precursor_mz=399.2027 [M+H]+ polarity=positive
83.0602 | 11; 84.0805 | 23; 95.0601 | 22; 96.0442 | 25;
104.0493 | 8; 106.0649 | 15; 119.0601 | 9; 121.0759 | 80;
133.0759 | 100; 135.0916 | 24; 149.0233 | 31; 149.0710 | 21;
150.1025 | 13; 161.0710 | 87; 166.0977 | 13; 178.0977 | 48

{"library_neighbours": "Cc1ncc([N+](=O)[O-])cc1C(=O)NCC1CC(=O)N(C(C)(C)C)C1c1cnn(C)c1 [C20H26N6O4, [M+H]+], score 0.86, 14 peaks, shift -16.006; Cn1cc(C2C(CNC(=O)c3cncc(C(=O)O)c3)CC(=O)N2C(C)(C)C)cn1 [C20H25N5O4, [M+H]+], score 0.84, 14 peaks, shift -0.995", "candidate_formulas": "C21H26N4O4 (0.0 ppm), C17H30F3N2O3P (+2.0 ppm), C22H27FN4S (+3.5 ppm); 43 CHNOPSFCl formulas within 5 ppm", "formula": "C21H26N4O4", "smiles": "Cn1cc(C2C(CNC(=O)c3cccc(C(=O)O)c3)CC(=O)N2C(C)(C)C)cn1", "name": "rac-3-({[(2R,3S)-1-tert-butyl-2-(1-methyl-1H-pyrazol-4-yl)-5-oxopyrrolidin-3-yl]methyl}carbamoyl)benzoic acid", "instrument": "Orbitrap ID-X", "collision_energy": "NCE 60%"}
